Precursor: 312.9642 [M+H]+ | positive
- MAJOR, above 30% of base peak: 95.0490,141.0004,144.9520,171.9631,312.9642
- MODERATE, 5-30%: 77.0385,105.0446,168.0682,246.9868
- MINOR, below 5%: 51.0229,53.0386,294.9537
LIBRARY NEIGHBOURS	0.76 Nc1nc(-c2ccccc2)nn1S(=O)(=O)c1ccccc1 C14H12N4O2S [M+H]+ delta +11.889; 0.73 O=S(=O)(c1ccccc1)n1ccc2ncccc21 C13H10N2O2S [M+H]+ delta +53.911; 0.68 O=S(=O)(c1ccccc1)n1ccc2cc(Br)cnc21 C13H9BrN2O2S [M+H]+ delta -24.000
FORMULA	C11H9BrN2O2S
RDBE	8
GROUPS	sulfonamide; benzene ring; pyridine; aryl bromide
SMILES	c1cccc(S(=O)(=O)Nc2ccc(Br)cn2)c1
NAME	N-(5-bromopyridin-2-yl)benzenesulfonamide
INSTRUMENT	Orbitrap ID-X
COLLISION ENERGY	NCE 20/30/60 merged
